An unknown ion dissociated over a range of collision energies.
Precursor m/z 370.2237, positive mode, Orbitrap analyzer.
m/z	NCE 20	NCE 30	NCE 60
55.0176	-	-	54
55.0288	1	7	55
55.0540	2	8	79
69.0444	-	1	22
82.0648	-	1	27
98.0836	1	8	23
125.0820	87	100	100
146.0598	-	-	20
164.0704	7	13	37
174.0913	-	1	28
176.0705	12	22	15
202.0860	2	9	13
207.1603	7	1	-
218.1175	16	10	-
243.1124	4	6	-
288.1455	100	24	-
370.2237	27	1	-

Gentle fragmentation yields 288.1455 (C14H18N5O2+) as the main ion, while stronger fragmentation makes 125.0820 (C5H9N4+) the main ion.
1. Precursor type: [M+H]+
2. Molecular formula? C20H27N5O2
3. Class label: Organoheterocyclic compounds > Quinolines and derivatives > Quinolones and derivatives
4. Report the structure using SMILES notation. O=C1CCc2cc(OCCCCc3nnnn3C3CCCCC3)ccc2N1
5. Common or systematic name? cilostazol
